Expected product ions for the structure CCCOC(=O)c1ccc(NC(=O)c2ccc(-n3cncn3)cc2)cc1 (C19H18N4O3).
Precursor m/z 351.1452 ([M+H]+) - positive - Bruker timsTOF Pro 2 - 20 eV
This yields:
Ion m/z | Int. (%)
----- | -----
121.029 | 3
172.051 | 9
265.108 | 7
291.088 | 68
309.099 | 100
351.145 | 51
Collision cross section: 206.8
